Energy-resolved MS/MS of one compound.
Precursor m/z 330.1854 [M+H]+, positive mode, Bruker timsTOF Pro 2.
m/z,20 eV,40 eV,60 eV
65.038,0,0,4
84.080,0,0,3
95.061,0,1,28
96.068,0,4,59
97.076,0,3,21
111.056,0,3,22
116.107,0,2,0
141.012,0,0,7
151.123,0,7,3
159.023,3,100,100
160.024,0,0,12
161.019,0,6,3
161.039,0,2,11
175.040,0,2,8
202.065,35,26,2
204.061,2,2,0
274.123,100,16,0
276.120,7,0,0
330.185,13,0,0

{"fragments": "274.123 C11H20N3O3S+, 97.076 C5H9N2+, 96.068 C5H8N2+, 95.061 C5H7N2+", "formula": "C15H27N3O3S", "smiles": "Cc1nn(C(C)(C)C)c(C)c1S(=O)(=O)N1CCOCC1(C)C"}
